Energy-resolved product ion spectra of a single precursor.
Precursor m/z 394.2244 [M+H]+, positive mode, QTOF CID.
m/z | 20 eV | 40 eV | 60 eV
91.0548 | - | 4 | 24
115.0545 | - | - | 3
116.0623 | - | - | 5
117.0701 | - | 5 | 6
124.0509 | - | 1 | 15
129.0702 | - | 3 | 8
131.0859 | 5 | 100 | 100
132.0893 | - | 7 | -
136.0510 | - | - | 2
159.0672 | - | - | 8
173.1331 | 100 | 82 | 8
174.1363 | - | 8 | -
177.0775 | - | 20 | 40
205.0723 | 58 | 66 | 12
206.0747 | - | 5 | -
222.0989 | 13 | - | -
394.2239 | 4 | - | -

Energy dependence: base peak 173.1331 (C13H17+) at low CE -> 131.0859 (C10H11+) at high CE.
Annotate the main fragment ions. 222.0989 C9H12N5O2+; 205.0723 C9H9N4O2+; 177.0775 C8H9N4O+; 173.1331 C13H17+; 131.0859 C10H11+; 91.0548 C7H7+. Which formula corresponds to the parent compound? C22H27N5O2. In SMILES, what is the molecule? CC(C)c1ccc2c(c1)C(NC(=O)CCc1nc3c(cnn3C)c(=O)[nH]1)CCC2.
